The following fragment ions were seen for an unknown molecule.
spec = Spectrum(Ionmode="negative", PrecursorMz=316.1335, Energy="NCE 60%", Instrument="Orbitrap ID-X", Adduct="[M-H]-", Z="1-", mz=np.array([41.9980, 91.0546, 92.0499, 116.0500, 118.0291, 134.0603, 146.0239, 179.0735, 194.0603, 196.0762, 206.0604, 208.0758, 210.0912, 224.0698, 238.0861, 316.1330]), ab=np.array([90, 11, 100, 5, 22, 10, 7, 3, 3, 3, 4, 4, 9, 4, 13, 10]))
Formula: C21H19NO2. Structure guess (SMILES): Cc1ccc(C(=O)Nc2cccc(C(O)c3ccccc3)c2)cc1.
